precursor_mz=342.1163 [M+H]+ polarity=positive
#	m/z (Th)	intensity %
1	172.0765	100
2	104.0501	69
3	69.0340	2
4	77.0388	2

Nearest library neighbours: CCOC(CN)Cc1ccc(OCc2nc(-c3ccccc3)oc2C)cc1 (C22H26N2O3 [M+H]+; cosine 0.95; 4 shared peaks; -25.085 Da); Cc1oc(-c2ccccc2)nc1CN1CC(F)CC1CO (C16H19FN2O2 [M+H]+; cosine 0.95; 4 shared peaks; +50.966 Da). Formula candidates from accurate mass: C13H18F3NO6 (+1.2 ppm), C19H19NO3S (+1.3 ppm), C14H22F3NOS2 (-1.4 ppm), C16H21Cl2N3O (+8.4 ppm), C15H15N7OS (+9.2 ppm); 70 CHNOPSFCl formulas within 10 ppm. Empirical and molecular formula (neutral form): C19H19NO3S. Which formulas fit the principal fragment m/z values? 172.0765 C11H10NO+. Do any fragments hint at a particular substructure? 77.0388 = phenyl. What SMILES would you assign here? COc1cccc(CS(=O)Cc2nc(-c3ccccc3)oc2C)c1. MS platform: Bruker timsTOF Pro 2. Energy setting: 40 eV. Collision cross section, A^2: 171.0.
